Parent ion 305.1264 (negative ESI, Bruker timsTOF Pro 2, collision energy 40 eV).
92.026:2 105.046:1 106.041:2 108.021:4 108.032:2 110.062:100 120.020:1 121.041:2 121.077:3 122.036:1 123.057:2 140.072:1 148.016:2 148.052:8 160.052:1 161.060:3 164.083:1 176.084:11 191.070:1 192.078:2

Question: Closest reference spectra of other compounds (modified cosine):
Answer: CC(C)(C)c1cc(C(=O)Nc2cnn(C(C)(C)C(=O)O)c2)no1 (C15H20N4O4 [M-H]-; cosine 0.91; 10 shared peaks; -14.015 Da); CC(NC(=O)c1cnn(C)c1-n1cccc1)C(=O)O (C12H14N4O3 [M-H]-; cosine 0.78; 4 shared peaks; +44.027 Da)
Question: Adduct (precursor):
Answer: [M-H]-
Question: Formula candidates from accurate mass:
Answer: C9H21F3N4O2S (-0.2 ppm), C14H18N4O4 (+2.8 ppm), C15H19FN4S (+7.3 ppm); 29 CHNOPSFCl formulas within 10 ppm
Question: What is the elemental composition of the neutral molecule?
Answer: C14H18N4O4
Question: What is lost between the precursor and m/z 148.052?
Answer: C7H11NO3
Question: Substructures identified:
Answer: carboxylic acid, amide, pyrazole
Question: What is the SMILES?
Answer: CC(C)c1cc(C(=O)Nc2cnn(C(C)(C)C(=O)O)c2)no1
